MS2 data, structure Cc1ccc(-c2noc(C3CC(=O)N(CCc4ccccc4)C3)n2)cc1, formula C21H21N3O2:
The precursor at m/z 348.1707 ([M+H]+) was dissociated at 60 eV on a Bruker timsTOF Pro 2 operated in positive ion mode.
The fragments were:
```
77.0399 20 <C6H5+>
79.0556 23 <C6H7+>
91.0552 8 <C7H7+>
103.0554 26 <C8H7+>
105.0707 100 <C8H9+>
115.0551 4 <C9H7+>
117.0708 3 <C9H9+>
130.0659 3 <C9H8N+>
133.0770 3 <C8H9N2+>
```
